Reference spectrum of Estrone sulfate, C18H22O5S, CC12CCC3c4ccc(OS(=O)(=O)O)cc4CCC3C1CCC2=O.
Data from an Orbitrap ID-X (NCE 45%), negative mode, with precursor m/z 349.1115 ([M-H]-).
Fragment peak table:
79.9571 22 O3S-
80.9649 7 HO3S-
269.1537 100 C18H21O2-
349.1101 16 C18H21O5S-
